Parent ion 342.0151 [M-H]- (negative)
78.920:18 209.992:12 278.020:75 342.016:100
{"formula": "C14H15BrFNO3", "precursor_ion": "C14H14BrFNO3-", "groups": "carboxylic acid; amide; benzene ring; aryl fluoride; aryl bromide", "smiles": "O=C(O)C1(C(=O)NCCCc2ccc(Br)cc2F)CC1", "instrument": "Bruker timsTOF Pro 2", "collision_energy": "20 eV", "ccs": "173.6"}
